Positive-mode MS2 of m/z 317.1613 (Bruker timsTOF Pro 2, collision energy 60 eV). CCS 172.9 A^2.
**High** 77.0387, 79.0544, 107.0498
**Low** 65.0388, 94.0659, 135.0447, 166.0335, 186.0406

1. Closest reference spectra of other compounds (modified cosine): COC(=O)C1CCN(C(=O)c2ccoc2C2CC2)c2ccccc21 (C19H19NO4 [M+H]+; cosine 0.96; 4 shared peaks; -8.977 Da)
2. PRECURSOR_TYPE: [M+H]+
3. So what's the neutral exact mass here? 316.1535
4. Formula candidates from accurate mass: C16H20N4O3 (+1.5 ppm), C13H21FN4O4 (-2.1 ppm), C11H20F4N4O2 (+5.6 ppm), C16H23ClF2N2 (+7.1 ppm), C11H18F2N8O (-9.9 ppm); 36 CHNOPSFCl formulas within 10 ppm
5. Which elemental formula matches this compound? C16H20N4O3
6. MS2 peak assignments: 107.0498 C7H7O+, 79.0544 C6H7+, 77.0387 C6H5+
7. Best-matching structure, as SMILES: COC1CN(C(=O)c2ccoc2C2CC2)CC1c1cn(C)nn1
